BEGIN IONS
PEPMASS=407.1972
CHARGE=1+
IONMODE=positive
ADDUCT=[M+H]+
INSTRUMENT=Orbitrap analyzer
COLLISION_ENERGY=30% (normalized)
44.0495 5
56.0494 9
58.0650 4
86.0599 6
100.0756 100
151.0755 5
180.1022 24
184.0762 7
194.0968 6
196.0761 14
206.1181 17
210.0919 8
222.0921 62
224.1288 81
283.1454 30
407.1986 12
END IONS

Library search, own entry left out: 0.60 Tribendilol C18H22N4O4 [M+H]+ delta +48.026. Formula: C24H26N2O4. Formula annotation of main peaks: 283.1454 C17H19N2O2+; 224.1288 C12H18NO3+; 222.0921 C15H12NO+; 206.1181 C12H16NO2+; 196.0761 C13H10NO+; 180.1022 C10H14NO2+; 100.0756 C5H10NO+; 56.0494 C3H6N+. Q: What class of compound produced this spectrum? Indoles and derivatives / Carbazoles. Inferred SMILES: COc1ccccc1OCCNCC(O)COc1cccc2[nH]c3ccccc3c12. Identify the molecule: carvedilol.
